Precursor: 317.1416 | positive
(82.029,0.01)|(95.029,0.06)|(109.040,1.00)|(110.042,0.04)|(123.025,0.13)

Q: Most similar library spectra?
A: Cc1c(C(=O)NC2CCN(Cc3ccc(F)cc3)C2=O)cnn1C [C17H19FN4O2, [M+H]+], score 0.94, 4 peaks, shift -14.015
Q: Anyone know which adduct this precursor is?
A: [M+H]+
Q: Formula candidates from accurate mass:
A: C10H25ClN4O3S (+2.3 ppm), C16H17FN4O2 (+2.4 ppm), C12H22F2O7 (+3.0 ppm), C11H15F3N8 (-9.0 ppm); 47 CHNOPSFCl formulas within 10 ppm
Q: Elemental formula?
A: C16H17FN4O2
Q: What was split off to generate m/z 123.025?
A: C9H14N4O
Q: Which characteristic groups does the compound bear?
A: amide, benzene ring, piperazine, pyrazole, aryl fluoride
Q: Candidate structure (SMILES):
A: Cn1cc(C(=O)N2CCN(C(=O)c3cccc(F)c3)CC2)cn1
Q: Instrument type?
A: Bruker timsTOF Pro 2
Q: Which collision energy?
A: 40 eV
Q: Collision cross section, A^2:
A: 176.5
